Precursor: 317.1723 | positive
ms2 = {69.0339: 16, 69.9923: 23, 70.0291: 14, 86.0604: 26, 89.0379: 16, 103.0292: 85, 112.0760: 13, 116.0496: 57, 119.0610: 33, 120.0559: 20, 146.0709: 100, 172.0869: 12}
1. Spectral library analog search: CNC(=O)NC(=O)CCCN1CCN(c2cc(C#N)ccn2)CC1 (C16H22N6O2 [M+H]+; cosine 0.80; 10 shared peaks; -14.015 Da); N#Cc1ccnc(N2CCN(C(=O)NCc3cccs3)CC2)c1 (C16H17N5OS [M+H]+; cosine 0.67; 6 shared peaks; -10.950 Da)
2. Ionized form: [M+H]+
3. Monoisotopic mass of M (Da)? 316.1648
4. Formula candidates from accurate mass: C15H20N6O2 (+0.8 ppm), C12H24ClF3N4 (+2.7 ppm), C10H21ClN10 (+3.5 ppm), C14H25ClN4O2 (-5.0 ppm), C9H25ClN6O4 (+7.7 ppm); 31 CHNOPSFCl formulas within 10 ppm
5. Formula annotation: C15H20N6O2
6. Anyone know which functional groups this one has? amide, imide, tertiary amine, nitrile, urea, pyridine, piperazine
7. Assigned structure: N#Cc1ccnc(N2CCN(CCCC(=O)NC(N)=O)CC2)c1
8. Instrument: Bruker timsTOF Pro 2
9. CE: 60 eV
10. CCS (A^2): 182.9
